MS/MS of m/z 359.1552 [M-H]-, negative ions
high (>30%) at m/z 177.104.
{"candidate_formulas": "C10H26ClFN8OS (+0.5 ppm), C18H24N4O2S (+1.3 ppm), C15H23ClF2N6 (-4.4 ppm), C12H29ClN4O4S (+7.4 ppm); 75 CHNOPSFCl formulas within 10 ppm", "formula": "C18H24N4O2S", "smiles": "CCc1cnc(CCNC(=O)N2CCN(c3ccccc3O)CC2)s1", "instrument": "Bruker timsTOF Pro 2", "collision_energy": "20 eV", "ccs": "181.3"}
